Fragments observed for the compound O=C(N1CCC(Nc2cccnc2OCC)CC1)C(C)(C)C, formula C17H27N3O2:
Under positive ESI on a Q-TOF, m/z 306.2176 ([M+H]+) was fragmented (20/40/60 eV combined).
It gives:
# Intense [above 30% of base peak]
168.139 [C10H18NO+]; 306.218 [C17H28N3O2+]
# Moderate [5-30%]
111.056 [C5H7N2O+]; 139.088 [C7H11N2O+]; 163.087 [C9H11N2O+]; 223.146
# Faint [below 5%]
84.082 [C5H10N+]; 85.065 [C5H9O+]; 110.048 [C5H6N2O+]; 149.072 [C8H9N2O+]; 175.087 [C10H11N2O+]; 278.187 [C15H24N3O2+]
CCS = 175.8
